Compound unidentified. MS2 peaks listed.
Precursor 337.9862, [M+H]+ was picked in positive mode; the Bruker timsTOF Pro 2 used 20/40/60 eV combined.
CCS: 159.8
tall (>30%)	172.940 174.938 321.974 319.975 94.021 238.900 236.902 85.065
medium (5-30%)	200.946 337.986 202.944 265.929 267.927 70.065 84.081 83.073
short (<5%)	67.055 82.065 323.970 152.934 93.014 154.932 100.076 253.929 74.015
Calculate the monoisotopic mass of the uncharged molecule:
336.9784
Ion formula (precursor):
C11H14BrFNO3S+
Which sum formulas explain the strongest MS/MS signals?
319.975 C11H12BrFNO2S+, 172.940 C6H3BrF+, 94.021 C6H3F+
The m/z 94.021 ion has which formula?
C6H3F+
What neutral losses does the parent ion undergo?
H2O (water) to 319.975
Key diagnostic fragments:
70.065 = pyrrolinium (proline/pyrrolidine immonium)
Formula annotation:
C11H13BrFNO3S
Sum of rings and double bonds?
5
Please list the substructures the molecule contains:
alcohol; sulfonamide; benzene ring; pyrrolidine; aryl fluoride; aryl bromide
Which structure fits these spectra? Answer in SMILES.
O=S(=O)(c1ccc(F)c(Br)c1)N1CCCC1CO
